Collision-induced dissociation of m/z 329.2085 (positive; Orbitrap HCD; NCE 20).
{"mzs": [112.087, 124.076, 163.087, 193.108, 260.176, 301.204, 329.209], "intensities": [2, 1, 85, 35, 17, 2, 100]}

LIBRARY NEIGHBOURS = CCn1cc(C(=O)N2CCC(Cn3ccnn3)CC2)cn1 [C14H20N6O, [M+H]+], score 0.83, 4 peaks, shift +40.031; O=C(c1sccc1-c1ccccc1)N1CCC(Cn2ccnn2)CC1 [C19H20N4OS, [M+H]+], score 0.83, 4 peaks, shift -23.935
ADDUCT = [M+H]+
NEUTRAL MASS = 328.2012
FORMULA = C17H24N6O
GROUPS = amide; piperidine; pyrazole
SMILES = Cn1nc2c(c1C(=O)N1CCCC(Cn3ccnn3)C1)CCCC2
